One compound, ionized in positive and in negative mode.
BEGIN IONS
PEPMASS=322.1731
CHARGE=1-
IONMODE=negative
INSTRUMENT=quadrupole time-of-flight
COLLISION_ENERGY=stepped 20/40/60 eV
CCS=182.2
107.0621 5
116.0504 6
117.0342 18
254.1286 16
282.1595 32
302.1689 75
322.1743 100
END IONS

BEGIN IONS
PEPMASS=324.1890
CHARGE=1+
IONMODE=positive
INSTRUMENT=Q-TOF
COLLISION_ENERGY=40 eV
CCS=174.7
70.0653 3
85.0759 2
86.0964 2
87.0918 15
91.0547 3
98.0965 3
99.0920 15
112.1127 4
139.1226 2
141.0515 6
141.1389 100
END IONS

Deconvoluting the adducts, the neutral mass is 323.1804 from 322.1731 as [M-H]-, 323.1817 from 324.1890 as [M+H]+.
FORMULA: C17H23F2N3O
FRAGMENTS: from the [M-H]- precursor, 302.1689 C17H21FN3O-; 282.1595 C17H20N3O-; 254.1286 C15H16N3O-; 117.0342 C8H5O-; 116.0504 C8H6N-
SMILES: O=C(NC(c1ccccc1)C(F)F)N1CCN(C2CCC2)CC1
